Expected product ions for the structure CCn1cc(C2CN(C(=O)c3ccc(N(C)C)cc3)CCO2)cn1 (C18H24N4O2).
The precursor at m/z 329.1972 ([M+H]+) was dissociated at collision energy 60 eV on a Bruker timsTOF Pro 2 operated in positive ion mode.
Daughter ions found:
148.0769 100 C9H10NO+
120.0817 35 C8H10N+
95.0244 30 C4H3N2O+
105.0580 26 C7H7N+
91.0549 17 C7H7+
77.0391 17 C6H5+
79.0548 13 C6H7+
104.0502 10 C7H6N+
118.0661 10 C8H8N+
123.0565 8 C6H7N2O+
212.1189 8 C13H14N3+
93.0707 6
